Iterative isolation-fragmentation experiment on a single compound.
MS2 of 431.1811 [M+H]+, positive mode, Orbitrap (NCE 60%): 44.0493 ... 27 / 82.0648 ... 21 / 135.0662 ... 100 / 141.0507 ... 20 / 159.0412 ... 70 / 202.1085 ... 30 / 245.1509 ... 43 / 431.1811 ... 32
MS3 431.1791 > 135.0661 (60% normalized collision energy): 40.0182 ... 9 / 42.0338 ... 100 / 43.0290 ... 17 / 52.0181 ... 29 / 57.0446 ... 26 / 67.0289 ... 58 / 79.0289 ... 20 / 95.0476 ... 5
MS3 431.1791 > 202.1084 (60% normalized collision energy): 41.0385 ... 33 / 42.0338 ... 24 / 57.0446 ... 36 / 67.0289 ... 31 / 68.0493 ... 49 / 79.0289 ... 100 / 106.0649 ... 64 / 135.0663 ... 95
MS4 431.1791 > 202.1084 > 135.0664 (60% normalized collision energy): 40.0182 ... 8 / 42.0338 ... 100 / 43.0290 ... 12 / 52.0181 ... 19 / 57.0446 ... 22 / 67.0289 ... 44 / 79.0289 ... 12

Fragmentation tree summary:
C21H22F3N6O+ -(C15H15F3N2O)-> C6H7N4+
C21H22F3N6O+ -(C11H10F3NO)-> C10H12N5+ -(C4H5N)-> C6H7N4+
- Proposed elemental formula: C21H21F3N6O
- Connectivity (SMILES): Cc1nnc2ccc(N3CC4CN(C(=O)Cc5cccc(C(F)(F)F)c5)CC4C3)nn12
